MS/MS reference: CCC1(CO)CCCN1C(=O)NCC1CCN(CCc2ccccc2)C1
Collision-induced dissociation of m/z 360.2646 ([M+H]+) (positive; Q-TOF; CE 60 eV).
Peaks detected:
71.049	57	C4H7O+
77.039	98	C6H5+
79.054	140	C6H7+
95.086	80	C7H11+
103.055	107	C8H7+
105.070	999	C8H9+
139.087	104	C7H11N2O+
231.150	50	C14H19N2O+
